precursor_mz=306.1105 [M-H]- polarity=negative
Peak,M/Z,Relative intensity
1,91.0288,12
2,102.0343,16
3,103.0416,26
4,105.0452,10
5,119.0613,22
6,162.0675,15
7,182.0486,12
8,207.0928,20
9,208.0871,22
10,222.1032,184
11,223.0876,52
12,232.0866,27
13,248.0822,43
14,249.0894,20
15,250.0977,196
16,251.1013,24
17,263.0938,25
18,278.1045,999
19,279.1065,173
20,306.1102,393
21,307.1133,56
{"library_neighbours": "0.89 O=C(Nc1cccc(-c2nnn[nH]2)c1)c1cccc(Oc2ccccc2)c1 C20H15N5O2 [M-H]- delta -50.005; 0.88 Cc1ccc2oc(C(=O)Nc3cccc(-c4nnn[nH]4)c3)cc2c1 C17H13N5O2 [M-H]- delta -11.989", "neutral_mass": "307.1182", "candidate_formulas": "C15H13N7O (-1.2 ppm), C13H18N5O2P (-6.6 ppm), C17H19F2NS (-9.3 ppm); 38 CHNOPSFCl formulas within 10 ppm", "formula": "C15H13N7O", "precursor_ion": "C15H12N7O-", "fragments": "223.0876 C14H11N2O-, 222.1032 C14H12N3-", "groups": "amide; benzene ring; pyrimidine", "smiles": "O=C(Nc1cccc(-c2nnn[nH]2)c1)c1ccnc(C2CC2)n1", "instrument": "Bruker timsTOF Pro 2", "collision_energy": "20/40/60 eV combined", "ccs": "194.1"}
